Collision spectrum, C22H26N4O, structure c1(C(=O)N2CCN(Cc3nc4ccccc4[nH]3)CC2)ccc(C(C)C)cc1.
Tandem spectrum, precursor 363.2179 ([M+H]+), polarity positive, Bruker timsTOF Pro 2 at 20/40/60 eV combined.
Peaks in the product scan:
{(91.055, 0.12) "C7H7+", (117.071, 0.02) "C9H9+", (119.086, 0.07) "C9H11+", (131.061, 0.12) "C8H7N2+", (147.082, 1.00) "C10H11O+", (190.123, 0.02) "C12H16NO+", (233.166, 0.15) "C14H21N2O+", (245.165, 0.18) "C15H21N2O+", (363.218, 0.64) "C22H27N4O+"}
CCS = 194.9
